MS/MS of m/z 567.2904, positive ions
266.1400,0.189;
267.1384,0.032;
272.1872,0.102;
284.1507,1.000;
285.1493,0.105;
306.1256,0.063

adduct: [2M+H]+
neutral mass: 283.1420
formula: C14H21NO5
fragments: 284.1507 C14H22NO5+, 266.1400 C14H20NO4+
smiles: CC1OCCOC1C(=O)NC1C2CCC(C2)C1C(=O)O
instrument: Bruker timsTOF Pro 2
collision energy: 20 eV
ccs: 230.6
